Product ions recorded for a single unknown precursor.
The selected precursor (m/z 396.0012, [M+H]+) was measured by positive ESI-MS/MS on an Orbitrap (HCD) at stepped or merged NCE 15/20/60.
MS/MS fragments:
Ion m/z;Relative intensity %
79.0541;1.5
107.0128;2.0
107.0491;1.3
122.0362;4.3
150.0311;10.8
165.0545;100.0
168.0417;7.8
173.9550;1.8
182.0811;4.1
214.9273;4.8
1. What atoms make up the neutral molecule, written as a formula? C15H14BrN3O3S
2. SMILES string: COc1cccc(OC)c1C(=O)NC(=S)Nc1ccc(Br)cn1
